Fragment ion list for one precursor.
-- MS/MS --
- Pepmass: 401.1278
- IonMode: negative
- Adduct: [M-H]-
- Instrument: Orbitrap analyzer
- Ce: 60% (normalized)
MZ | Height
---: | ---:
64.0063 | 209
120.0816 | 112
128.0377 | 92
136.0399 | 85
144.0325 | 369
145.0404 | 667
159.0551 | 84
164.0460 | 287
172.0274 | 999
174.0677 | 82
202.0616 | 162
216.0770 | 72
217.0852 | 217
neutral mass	402.1362
formula	C19H22N4O4S
rdbe	11
smiles	CCN(c1ccccc1)S(=O)(=O)c1cc(-c2[nH]ncc2C(=O)N(C)C)oc1C
name	5-{4-[ETHYL(PHENYL)SULFAMOYL]-5-METHYLFURAN-2-YL}-N,N-DIMETHYL-1H-PYRAZOLE-4-CARBOXAMIDE
